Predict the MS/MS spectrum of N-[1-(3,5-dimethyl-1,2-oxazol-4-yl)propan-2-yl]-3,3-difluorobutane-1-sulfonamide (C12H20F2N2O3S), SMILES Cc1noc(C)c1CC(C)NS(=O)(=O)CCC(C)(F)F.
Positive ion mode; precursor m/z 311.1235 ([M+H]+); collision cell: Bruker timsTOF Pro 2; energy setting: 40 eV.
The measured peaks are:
strong (>30%): 138.0922 96.0813
medium (5-30%): 155.1187 139.0898 110.0604 97.0650 95.0733 94.0659 81.0576 80.0496 79.0545 77.0392
Collision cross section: 163.4
